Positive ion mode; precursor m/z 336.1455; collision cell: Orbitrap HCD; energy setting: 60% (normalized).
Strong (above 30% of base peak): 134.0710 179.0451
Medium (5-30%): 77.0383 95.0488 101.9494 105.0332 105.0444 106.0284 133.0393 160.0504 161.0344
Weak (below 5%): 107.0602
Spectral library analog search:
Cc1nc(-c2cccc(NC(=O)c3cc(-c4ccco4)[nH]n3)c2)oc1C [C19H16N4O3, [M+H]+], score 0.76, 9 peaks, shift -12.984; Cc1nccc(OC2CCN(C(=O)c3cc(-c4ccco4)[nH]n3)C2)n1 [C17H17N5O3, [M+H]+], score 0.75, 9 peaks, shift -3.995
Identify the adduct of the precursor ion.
[M+H]+
Exact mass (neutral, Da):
335.1382
Formula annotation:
C18H17N5O2
Translate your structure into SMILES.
CC(C)n1ncc2ccc(NC(=O)c3cc(-c4ccco4)[nH]n3)cc21
Identify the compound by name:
5-(furan-2-yl)-N-[1-(propan-2-yl)-1H-indazol-6-yl]-1H-pyrazole-3-carboxamide
